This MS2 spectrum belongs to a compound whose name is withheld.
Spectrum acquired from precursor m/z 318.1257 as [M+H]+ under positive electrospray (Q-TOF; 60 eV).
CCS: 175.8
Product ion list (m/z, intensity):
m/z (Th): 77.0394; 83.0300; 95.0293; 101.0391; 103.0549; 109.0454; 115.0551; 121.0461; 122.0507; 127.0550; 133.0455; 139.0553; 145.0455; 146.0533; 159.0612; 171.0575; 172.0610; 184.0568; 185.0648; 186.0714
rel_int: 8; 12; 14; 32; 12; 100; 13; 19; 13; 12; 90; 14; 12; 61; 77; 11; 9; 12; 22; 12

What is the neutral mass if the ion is [M+H]+? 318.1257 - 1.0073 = 317.1184 Da.
How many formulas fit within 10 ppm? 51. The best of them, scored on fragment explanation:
C9H16FN9OS +0.5 ppm, 100%
C16H16FN3O3 +2.7 ppm, 98%
C14H13F2N7 -5.1 ppm, 96%
C10H17FN7O2P +5.9 ppm, 98%
C9H13F2N9O2 +7.6 ppm, 98%
Fragment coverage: C16H16FN3O3 equals C9H16FN9OS. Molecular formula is C16H16FN3O3 (+2.7 ppm, RDBE 10).
Interpretation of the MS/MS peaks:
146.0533 C10H7F+, loss of C6H10N3O3
139.0553 C8H8FO+, loss of C8H9N3O2
133.0455 C9H6F+, loss of C7H11N3O3
121.0461 C8H6F+, loss of C8H11N3O3
109.0454 C7H6F+, loss of C9H11N3O3; fluorobenzyl
101.0391 C8H5+, loss of C8H12FN3O3
95.0293 C6H4F+, loss of C10H13N3O3
Solution: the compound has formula C16H16FN3O3 and SMILES COC(=O)c1ccc(N2CCOC(c3ccc(F)cc3)C2)nn1.
